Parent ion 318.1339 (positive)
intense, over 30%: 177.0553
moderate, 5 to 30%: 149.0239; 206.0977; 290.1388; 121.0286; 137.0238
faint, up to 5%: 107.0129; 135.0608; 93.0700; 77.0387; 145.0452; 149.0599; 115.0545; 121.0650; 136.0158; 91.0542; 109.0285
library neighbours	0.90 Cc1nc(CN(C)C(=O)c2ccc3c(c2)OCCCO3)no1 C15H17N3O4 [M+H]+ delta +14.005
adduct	[M+H-NH3]+
neutral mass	334.1529
candidate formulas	C16H28FO2PS (0.0 ppm), C17H22N2O5 (+0.9 ppm), C13H26F3O4P (+3.3 ppm), C21H22N2S (+8.4 ppm), C9H25Cl2FN8 (-9.4 ppm); 50 CHNOPSFCl formulas within 10 ppm
formula	C17H22N2O5
fragments	290.1388 C16H20NO4+; 177.0553 C10H9O3+; 149.0239 C8H5O3+; 137.0238 C7H5O3+; 121.0286 C7H5O2+; 107.0129 C6H3O2+
smiles	COCC1(C(N)=O)CCCN1C(=O)c1ccc2c(c1)OCCCO2
instrument	Bruker timsTOF Pro 2
collision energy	stepped 20/40/60 eV
ccs	173.1
